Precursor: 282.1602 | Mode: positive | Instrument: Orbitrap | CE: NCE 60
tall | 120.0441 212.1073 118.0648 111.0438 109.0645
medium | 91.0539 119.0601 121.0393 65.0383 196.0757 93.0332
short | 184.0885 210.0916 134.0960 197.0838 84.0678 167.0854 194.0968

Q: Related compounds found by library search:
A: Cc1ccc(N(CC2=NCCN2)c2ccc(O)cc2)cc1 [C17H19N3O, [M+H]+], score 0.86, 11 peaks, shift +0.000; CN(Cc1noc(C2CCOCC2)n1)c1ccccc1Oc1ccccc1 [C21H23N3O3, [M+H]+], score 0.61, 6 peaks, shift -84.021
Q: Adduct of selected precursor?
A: [M+H]+
Q: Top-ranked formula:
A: C17H19N3O
Q: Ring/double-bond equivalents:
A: 10
Q: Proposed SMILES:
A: Cc1ccc(N(CC2=NCCN2)c2cccc(O)c2)cc1
Q: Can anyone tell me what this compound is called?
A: phentolamine
